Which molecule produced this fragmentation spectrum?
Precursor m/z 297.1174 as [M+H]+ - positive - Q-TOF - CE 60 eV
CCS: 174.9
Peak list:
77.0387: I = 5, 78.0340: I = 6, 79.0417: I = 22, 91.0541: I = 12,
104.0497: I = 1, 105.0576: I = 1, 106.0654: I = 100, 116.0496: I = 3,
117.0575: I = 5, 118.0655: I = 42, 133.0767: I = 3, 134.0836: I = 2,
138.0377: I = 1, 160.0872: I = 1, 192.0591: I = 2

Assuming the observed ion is [M+H]+, M is 297.1174 - 1.0073 = 296.1101 Da.
How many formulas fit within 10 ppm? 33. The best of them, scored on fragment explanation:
C16H16N4S +1.9 ppm, 100%
C13H17FN4OS -2.0 ppm, 100%
C12H16N4O5 -6.6 ppm, 99%
C13H20N4S2 -9.5 ppm, 100%
Fragment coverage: C16H16N4S equals C13H20N4S2. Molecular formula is C16H16N4S (+1.9 ppm, RDBE 11).
Reading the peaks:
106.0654 C7H8N+, loss of C9H9N3S
91.0541 C7H7+, loss of C9H10N4S
79.0417 C5H5N+, loss of C11H12N3S
78.0340 C5H4N+, loss of C11H13N3S
77.0387 C6H5+, loss of C10H12N4S; phenyl
Possible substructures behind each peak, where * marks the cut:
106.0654 *C(C)c1cccnc1
91.0541 *c1ccc(C)cc1
79.0417 *c1cccnc1
78.0340 *c1cccnc1
Everything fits c1(-c2ccc(C)cc2)nnc(SC(C)c2cccnc2)[nH]1, a C16H16N4S molecule.
